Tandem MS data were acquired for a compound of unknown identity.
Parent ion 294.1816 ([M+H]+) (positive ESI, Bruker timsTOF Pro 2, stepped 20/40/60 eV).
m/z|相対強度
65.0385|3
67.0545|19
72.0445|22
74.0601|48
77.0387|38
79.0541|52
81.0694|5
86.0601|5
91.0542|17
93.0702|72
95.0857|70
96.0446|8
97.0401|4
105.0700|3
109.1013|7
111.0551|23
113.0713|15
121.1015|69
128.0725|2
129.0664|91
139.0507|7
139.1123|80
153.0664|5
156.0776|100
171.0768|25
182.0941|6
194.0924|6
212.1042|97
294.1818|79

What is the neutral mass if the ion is [M+H]+? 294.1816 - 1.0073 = 293.1743 Da.
Entry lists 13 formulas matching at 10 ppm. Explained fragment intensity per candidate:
C15H23N3O3 +1.3 ppm, 100%
C13H25F2N3S +2.0 ppm, 58%
C9H24N7O2P +4.8 ppm, 81%
C8H20FN9O2 +6.6 ppm, 69%
C13H22F3N3O +9.6 ppm, 56%
C15H23N3O3 explains the most fragment signal, so it is taken as the formula (+1.3 ppm, 6 rings plus double bonds).
Peak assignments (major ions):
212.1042 C9H14N3O3+, loss of C6H10
156.0776 C6H10N3O2+, loss of C9H14O
139.1123 C9H15O+, loss of C6H9N3O2
129.0664 C5H9N2O2+, loss of C10H15NO
121.1015 C9H13+, loss of C6H11N3O3
95.0857 C7H11+, loss of C8H13N3O3
93.0702 C7H9+, loss of C8H15N3O3
Solution: 3-(3,5-dimethyl-1,2-oxazol-4-yl)-1-{6-oxaspiro[4.5]decan-9-yl}urea (C15H23N3O3), SMILES Cc1noc(C)c1NC(=O)NC1CCOC2(CCCC2)C1.
